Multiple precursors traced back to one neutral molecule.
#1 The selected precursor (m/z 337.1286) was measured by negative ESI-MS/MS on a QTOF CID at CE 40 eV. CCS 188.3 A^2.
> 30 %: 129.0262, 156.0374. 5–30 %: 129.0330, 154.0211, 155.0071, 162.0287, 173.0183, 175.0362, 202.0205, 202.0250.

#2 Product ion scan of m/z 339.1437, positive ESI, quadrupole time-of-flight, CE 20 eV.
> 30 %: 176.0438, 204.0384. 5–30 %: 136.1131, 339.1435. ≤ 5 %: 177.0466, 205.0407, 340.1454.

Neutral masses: 338.1359 from 337.1286 as [M-H]-, 338.1364 from 339.1437 as [M+H]+.
formula: C16H17F3N4O
fragments: from the [M-H]- precursor, 202.0250 C7H3F3N3O-; 156.0374 C6H4F2N3-; 154.0211 C6H2F2N3-; 129.0330 C9H5O-; 129.0262 C5H3F2N2-
smiles: Cc1cc(C)c(NC(=O)CNc2nccc(C(F)(F)F)n2)c(C)c1
name: 2-{[4-(trifluoromethyl)pyrimidin-2-yl]amino}-N-(2,4,6-trimethylphenyl)acetamide
